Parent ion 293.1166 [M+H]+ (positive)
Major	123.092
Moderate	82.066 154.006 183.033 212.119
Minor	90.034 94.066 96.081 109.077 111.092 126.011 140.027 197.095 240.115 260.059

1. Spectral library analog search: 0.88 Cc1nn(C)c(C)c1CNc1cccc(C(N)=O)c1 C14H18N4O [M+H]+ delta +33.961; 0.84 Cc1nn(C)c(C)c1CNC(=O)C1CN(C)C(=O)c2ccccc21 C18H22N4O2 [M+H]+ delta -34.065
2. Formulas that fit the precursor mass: C11H20N2O5S (+0.1 ppm), C14H17ClN4O (+0.8 ppm), C17H15F3O (+6.2 ppm), C15H12N6O (+7.1 ppm), C7H13F5N6O (+7.6 ppm); 37 CHNOPSFCl formulas within 10 ppm
3. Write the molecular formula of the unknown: C14H17ClN4O
4. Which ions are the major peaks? 260.059 C13H11ClN3O+, 240.115 C14H14N3O+, 212.119 C13H14N3+, 183.033 C8H8ClN2O+, 154.006 C7H5ClNO+, 126.011 C6H5ClN+, 123.092 C7H11N2+, 111.092 C6H11N2+
5. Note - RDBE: 8
6. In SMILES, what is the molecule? Cc1nn(C)c(C)c1CNc1cc(C(N)=O)ccc1Cl
7. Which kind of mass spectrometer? Bruker timsTOF Pro 2
8. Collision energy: 40 eV
9. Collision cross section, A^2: 162.8
